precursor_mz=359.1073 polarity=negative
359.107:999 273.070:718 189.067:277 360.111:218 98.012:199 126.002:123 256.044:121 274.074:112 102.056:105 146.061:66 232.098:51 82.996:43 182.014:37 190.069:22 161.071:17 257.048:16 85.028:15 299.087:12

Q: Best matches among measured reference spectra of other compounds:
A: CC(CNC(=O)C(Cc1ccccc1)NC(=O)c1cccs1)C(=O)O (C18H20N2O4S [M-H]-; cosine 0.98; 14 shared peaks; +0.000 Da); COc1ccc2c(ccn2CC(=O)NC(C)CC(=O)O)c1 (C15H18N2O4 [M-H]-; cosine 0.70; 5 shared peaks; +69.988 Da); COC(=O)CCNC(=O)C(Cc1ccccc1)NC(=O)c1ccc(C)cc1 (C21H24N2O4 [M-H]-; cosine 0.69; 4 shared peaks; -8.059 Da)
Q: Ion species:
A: [M-H]-
Q: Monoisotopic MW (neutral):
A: 360.1144
Q: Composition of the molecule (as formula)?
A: C18H20N2O4S
Q: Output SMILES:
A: CC(CC(=O)O)NC(=O)C(Cc1ccccc1)NC(=O)c1cccs1
Q: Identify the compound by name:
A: 3-{3-phenyl-2-[(thiophen-2-yl)formamido]propanamido}butanoic acid
Q: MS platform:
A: Bruker timsTOF Pro 2
Q: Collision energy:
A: 20/40/60 eV combined
Q: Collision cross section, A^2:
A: 184.6
